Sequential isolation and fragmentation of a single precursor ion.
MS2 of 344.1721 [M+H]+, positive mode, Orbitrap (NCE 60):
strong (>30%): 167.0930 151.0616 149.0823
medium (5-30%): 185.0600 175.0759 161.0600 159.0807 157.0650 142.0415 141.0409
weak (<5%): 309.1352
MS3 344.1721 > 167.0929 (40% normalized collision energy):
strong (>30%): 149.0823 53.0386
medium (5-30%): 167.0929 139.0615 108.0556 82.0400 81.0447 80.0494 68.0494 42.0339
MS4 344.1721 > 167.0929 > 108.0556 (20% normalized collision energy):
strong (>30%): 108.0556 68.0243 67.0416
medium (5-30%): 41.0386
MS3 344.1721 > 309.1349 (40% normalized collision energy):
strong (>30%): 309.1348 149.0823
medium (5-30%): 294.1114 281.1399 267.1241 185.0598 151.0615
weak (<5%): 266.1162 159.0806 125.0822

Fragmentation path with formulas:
C17H22N5O3+ -(H5NO)-> C17H17N4O2+
formula: C17H21N5O3
smiles: COc1ccc(C2C(C(N)=O)=C(C)Nc3nc(CCCO)nn32)cc1
